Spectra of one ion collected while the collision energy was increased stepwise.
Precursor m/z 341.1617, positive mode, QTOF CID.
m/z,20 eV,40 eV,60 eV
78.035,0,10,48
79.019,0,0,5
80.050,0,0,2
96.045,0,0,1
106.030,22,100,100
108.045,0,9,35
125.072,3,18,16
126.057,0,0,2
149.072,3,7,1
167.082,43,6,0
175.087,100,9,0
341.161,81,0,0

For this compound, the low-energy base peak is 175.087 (C10H11N2O+) and the high-energy base peak is 106.030 (C6H4NO+).
1. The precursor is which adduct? [M+H]+
2. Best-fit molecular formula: C18H20N4O3
3. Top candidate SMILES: CC(=O)NCc1cc(OC2CCN(Cc3ccc(C#N)o3)C2)ccn1
